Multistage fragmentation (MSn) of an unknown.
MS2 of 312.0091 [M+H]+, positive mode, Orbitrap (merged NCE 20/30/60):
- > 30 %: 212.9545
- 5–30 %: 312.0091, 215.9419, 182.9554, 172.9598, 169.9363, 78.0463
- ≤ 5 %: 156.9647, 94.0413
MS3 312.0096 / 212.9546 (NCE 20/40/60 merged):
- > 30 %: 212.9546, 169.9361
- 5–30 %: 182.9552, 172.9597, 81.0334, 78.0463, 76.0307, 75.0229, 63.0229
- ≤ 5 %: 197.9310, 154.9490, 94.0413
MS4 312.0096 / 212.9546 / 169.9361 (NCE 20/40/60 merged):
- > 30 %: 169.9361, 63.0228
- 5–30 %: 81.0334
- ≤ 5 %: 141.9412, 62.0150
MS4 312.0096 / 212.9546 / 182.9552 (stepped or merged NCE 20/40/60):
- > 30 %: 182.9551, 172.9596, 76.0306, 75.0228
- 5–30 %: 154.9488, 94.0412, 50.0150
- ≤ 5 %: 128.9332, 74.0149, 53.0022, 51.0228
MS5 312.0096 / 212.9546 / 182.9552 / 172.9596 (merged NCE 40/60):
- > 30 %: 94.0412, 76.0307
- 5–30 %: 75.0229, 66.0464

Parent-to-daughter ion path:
C10H11BrN5O2+, minus C2H5N5 gives C8H6BrO2+, minus C2H3O gives C6H3BrO+
Formula: C10H10BrN5O2
Smiles: COc1ccc(Br)cc1C(=O)Nc1nnn(C)n1
